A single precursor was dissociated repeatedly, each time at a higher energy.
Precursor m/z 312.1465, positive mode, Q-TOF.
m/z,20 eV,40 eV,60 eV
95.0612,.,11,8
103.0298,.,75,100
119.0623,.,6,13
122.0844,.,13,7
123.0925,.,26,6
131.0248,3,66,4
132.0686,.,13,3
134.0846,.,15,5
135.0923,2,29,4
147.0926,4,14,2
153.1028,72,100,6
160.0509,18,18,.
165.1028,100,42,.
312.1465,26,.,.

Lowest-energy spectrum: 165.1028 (C9H13N2O+) on top. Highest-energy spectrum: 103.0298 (C6H3N2+) on top.
{"adduct": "[M+H]+", "formula": "C16H17N5O2", "smiles": "N#Cc1ccc(C(=O)NCC2CCOC2c2ccnn2C)nc1", "name": "5-cyano-N-{[(2R,3S)-2-(1-methyl-1H-pyrazol-5-yl)oxolan-3-yl]methyl}pyridine-2-carboxamide"}
